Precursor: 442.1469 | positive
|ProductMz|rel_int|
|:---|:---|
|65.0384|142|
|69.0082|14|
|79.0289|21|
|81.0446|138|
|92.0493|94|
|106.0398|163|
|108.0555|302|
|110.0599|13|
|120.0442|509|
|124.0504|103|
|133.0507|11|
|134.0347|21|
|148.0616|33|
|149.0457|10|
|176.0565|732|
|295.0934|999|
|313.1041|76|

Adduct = [M+H]+
Formula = C19H19N7O6
Fragments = 295.0934 C14H11N6O2+, 176.0565 C7H6N5O+, 148.0616 C6H6N5+, 120.0442 C7H6NO+, 92.0493 C6H6N+
Groups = carboxylic acid, amide, aniline nitrogen, benzene ring, pyrimidine
Name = 2-((4-((2-Amino-4-Oxo-1H-Pteridin-6-Yl)Methylamino)Benzoyl)Amino)Pentanedioic Acid
Smiles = Nc1nc(=O)c2nc(CNc3ccc(C(=O)NC(CCC(=O)O)C(=O)O)cc3)cnc2[nH]1
Reported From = Arabidopsis thaliana, Angelica sinensis, Phaseolus vulgaris, Homo sapiens, among others
Instrument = Orbitrap ID-X, MSn scans merged into one pseudo-MS2
Collision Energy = merged NCE 15/20/40/60
